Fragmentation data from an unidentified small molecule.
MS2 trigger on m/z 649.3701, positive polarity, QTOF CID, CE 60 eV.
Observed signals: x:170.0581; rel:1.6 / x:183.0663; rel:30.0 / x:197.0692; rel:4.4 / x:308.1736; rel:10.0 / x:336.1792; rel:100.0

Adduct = [2M+Na]+
Neutral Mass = 313.1903
Precursor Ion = C34H46N10NaO2+
Fragments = 336.1792 C17H23N5NaO+
Formula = C17H23N5O
Rdbe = 9
Groups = amide, benzene ring
Smiles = CN(Cc1nnn(CC2CCCCC2)n1)C(=O)c1ccccc1
